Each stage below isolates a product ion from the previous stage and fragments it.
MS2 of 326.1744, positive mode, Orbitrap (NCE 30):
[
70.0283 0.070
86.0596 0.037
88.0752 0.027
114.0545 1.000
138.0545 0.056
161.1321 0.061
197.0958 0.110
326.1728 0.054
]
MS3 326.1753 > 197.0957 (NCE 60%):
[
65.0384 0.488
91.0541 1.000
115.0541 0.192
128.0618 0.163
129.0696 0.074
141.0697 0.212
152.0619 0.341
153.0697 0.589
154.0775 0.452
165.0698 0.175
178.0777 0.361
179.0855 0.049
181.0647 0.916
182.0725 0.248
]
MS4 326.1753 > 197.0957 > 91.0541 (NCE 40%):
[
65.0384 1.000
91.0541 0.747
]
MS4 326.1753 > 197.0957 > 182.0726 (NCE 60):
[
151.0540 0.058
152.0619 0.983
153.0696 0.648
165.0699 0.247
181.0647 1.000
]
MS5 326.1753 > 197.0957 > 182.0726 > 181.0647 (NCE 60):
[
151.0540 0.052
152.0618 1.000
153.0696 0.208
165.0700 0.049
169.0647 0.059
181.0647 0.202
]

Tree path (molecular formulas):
C20H24NO3+ -(C6H11NO2)-> C14H13O+ -(C7H6O)-> C7H7+
C20H24NO3+ -(C6H11NO2)-> C14H13O+ -(CH3)-> C13H10O+ -(H)-> C13H9O+
Adduct	[M+H]+
Formula	C20H23NO3
Smiles	Cc1ccc(C(CC(=O)N2CCOCC2)c2ccccc2)c(O)c1
Name	5-methyl-2-[3-(4-morpholinyl)-3-oxo-1-phenylpropyl]phenol
